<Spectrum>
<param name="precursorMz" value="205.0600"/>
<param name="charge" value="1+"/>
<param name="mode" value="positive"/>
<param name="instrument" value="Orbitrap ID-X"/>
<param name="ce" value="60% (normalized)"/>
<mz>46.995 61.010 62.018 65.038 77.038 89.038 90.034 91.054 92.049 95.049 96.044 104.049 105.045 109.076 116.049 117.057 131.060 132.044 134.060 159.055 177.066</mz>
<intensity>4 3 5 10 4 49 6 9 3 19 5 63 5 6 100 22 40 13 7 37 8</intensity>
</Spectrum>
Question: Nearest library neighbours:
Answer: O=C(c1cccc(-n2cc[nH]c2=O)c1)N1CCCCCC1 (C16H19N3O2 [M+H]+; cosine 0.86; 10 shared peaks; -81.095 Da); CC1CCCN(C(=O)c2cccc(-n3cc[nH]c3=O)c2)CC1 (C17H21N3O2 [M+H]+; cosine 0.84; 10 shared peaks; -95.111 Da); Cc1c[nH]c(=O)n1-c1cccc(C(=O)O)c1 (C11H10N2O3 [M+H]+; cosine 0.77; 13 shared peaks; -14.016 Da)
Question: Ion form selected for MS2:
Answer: [M+H]+
Question: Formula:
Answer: C10H8N2O3
Question: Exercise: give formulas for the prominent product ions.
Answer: 177.066 C9H9N2O2+; 159.055 C9H7N2O+; 131.060 C8H7N2+; 95.049 C6H7O+; 89.038 C7H5+
Question: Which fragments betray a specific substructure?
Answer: 77.038 = phenyl
Question: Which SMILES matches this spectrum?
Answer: OC(=O)c1cccc(-n2cc[nH]c2=O)c1
